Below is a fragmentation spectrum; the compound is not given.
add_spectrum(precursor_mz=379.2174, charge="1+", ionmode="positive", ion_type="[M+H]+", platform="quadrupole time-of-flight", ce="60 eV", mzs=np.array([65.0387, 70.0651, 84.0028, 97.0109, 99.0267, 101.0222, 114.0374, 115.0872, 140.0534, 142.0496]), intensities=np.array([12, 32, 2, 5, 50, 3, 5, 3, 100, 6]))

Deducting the [M+H]+ adduct from the precursor gives 379.2174 - 1.0073 = 378.2101 Da.
formula_candidates=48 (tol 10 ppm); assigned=C19H30N4O2S; error=+3.1 ppm; rdbe=7
How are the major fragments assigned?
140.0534 C7H10NS+, loss of C12H21N3O2
114.0374 C5H8NS+, loss of C14H23N3O2
97.0109 C5H5S+, loss of C14H26N4O2
70.0651 C4H8N+, loss of C15H23N3O2S; pyrrolinium (proline/pyrrolidine immonium)
65.0387 C5H5+, loss of C14H26N4O2S
Here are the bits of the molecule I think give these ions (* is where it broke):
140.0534 *C(C)c1sc(C)nc1C
114.0374 *c1sc(C)nc1C
70.0651 *C1CCCN1*
Spectrum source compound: Cc1nc(C)c(C(C)NC(=O)C2CCCN2C(=O)NC2CCCCC2)s1, C19H30N4O2S.
